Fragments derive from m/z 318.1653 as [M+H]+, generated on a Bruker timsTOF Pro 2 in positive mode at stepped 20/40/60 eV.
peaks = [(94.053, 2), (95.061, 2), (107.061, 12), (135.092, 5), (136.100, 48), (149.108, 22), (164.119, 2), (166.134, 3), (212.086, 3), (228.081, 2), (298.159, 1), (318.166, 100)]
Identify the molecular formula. C14H24FN3O2S. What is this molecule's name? 3-fluoro-N-(2-{5H,6H,7H,8H-imidazo[1,2-a]pyridin-2-yl}ethyl)-2,2-dimethylpropane-1-sulfonamide. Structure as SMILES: CC(C)(CF)CS(=O)(=O)NCCc1cn2c(n1)CCCC2.
